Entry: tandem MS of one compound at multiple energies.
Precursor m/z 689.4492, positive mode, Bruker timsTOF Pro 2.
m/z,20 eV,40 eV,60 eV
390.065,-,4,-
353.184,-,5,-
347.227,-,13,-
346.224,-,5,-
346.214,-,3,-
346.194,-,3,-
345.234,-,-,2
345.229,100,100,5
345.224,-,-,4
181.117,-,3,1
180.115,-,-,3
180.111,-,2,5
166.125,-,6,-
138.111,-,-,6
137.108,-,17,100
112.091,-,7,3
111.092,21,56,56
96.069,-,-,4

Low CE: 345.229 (C19H29N4O2+) most intense. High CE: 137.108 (C8H13N2+) most intense.
{"adduct": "[2M+H]+", "formula": "C19H28N4O2", "smiles": "Cc1cccc(OCC(C)NC(=O)NC(C)c2c(C)nn(C)c2C)c1"}
